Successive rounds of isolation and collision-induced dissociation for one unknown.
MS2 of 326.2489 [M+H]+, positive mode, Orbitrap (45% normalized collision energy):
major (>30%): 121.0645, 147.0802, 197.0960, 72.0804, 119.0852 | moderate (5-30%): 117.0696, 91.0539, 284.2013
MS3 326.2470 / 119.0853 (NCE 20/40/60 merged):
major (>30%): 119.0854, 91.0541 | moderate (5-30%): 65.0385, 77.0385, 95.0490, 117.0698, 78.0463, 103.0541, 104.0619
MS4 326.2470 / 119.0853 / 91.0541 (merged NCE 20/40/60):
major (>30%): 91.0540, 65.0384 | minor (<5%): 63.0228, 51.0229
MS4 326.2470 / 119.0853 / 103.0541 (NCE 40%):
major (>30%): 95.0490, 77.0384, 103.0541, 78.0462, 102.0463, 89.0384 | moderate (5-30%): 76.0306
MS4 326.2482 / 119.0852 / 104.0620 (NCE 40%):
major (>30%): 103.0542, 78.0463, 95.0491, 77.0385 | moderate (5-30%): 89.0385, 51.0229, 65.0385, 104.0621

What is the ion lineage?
C22H32NO+, minus C13H21NO gives C9H11+, minus C2H4 gives C7H7+
C22H32NO+, minus C13H21NO gives C9H11+, minus CH4 gives C8H7+
C22H32NO+, minus C13H21NO gives C9H11+, minus CH3 gives C8H8+
{"formula": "C22H31NO", "class": "Benzenoids > Benzene and substituted derivatives > Diphenylmethanes", "smiles": "Cc1ccc(O)c(C(CCN(C(C)C)C(C)C)c2ccccc2)c1", "name": "tolterodine"}
